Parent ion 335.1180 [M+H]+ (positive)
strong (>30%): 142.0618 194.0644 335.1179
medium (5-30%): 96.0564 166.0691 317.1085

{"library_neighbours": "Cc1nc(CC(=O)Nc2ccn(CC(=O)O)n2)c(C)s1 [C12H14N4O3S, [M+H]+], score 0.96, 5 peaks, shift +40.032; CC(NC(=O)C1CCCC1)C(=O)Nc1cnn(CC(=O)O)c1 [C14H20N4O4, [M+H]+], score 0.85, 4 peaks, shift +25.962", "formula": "C15H18N4O3S", "fragments": "317.1085 C15H17N4O2S+; 194.0644 C10H12NOS+; 166.0691 C9H12NS+; 142.0618 C5H8N3O2+; 96.0564 C4H6N3+", "neutral_losses": "H2O (water) to 317.1085", "groups": "carboxylic acid; amide; pyrazole; thiazole", "smiles": "O=C(O)Cn1ccc(NC(=O)Cc2csc(C3CCCC3)n2)n1", "instrument": "Bruker timsTOF Pro 2", "collision_energy": "20 eV", "ccs": "178.7"}
